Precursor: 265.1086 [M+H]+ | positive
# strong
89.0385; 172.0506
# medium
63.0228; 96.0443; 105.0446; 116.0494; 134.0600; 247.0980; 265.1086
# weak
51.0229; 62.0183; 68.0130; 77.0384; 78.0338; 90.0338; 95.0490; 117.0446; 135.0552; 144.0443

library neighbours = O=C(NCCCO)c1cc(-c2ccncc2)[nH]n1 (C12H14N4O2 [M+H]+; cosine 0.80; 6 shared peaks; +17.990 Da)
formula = C15H12N4O
neutral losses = H2O (water) to 247.0980
smiles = c1ccccc1NC(=O)c1cn[nH]c1-c1ccccn1
instrument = Orbitrap ID-X, MSn scans merged into one pseudo-MS2
collision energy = merged NCE 20/30/40/60
